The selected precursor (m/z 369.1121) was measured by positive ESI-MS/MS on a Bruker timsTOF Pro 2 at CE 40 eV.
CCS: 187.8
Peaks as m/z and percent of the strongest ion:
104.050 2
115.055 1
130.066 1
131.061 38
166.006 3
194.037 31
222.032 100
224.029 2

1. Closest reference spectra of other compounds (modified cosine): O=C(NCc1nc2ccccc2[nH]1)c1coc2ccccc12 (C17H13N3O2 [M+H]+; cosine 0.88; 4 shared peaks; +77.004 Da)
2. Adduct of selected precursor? [M+H]+
3. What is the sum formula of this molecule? C19H17ClN4O2
4. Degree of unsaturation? 13
5. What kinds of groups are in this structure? amide, lactam, benzene ring, imidazole, aryl chloride
6. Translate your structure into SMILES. O=C(NCc1nc2ccccc2[nH]1)c1cc(N2CCCC2=O)ccc1Cl
